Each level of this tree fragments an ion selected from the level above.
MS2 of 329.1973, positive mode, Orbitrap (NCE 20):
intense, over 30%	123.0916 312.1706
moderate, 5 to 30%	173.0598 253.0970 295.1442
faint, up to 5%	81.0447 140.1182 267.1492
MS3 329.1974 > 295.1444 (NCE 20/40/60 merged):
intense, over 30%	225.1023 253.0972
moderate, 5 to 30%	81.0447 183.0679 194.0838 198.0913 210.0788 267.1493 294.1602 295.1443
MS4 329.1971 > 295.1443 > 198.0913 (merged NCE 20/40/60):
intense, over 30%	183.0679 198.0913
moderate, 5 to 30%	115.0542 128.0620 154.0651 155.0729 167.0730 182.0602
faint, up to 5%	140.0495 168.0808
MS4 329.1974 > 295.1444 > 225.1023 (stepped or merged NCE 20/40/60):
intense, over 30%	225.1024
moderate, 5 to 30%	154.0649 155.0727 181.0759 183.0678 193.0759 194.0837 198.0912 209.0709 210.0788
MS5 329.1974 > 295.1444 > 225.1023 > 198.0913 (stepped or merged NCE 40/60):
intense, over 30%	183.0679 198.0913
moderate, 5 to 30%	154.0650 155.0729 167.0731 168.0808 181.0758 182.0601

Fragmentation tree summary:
C18H25N4O2+ -(H6N2)-> C18H19N2O2+
By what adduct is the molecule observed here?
[M+H]+
Molecular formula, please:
C18H24N4O2
Suggested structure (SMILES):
COc1cccc2c1CCC2(N)C(=O)NCc1ccn(C(C)C)n1
